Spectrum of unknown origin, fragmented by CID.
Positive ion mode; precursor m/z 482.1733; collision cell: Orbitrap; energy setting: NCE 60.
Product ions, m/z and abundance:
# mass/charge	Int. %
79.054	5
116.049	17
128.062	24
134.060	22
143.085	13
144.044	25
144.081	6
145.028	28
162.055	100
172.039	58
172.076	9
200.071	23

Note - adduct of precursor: [M+H]+. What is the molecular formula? C25H27N3O5S. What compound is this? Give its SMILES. CCc1noc(NC(C)=O)c1-c1ccc(OC)c(S(=O)(=O)N2CC=C(c3ccccc3)CC2)c1. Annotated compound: N-(3-ETHYL-4-{4-METHOXY-3-[(4-PHENYL-1,2,3,6-TETRAHYDROPYRIDIN-1-YL)SULFONYL]PHENYL}-1,2-OXAZOL-5-YL)ACETAMIDE.
